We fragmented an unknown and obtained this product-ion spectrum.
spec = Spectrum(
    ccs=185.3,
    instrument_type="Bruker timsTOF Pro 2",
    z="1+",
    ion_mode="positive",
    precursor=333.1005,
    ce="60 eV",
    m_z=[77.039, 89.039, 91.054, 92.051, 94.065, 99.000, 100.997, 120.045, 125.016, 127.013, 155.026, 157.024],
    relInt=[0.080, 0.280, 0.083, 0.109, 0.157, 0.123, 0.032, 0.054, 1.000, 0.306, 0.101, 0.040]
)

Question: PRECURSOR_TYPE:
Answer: [M+H]+
Question: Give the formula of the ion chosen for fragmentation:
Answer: C17H18ClN2O3+
Question: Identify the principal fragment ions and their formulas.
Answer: 155.026 C8H8ClO+; 125.016 C7H6Cl+; 99.000 C5H4Cl+; 94.065 C6H8N+; 92.051 C6H6N+; 91.054 C7H7+; 89.039 C7H5+; 77.039 C6H5+
Question: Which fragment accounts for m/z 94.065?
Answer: C6H8N+
Question: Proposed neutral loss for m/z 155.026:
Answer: C9H10N2O2
Question: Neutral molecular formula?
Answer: C17H17ClN2O3
Question: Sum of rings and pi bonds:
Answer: 10
Question: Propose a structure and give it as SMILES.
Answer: CNC(=O)c1cccc(NC(=O)Cc2cc(Cl)ccc2OC)c1
